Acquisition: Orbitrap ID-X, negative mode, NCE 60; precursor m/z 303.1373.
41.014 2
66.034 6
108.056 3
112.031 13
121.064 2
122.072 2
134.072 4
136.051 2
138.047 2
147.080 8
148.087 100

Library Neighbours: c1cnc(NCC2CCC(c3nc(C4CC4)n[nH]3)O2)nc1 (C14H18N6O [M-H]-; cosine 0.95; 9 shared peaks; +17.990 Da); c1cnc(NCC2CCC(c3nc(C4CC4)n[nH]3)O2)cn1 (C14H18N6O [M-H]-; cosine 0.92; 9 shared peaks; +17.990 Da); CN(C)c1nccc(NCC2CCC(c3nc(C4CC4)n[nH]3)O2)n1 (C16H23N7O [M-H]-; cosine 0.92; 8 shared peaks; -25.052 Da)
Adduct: [M-H]-
Formula: C14H17FN6O
Fragments: 148.087 C8H10N3-, 112.031 C4H3FN3-, 66.034 C4H4N-
Groups: pyrimidine; aryl fluoride
Smiles: Fc1cnc(NCC2CCC(c3nc(C4CC4)n[nH]3)O2)nc1
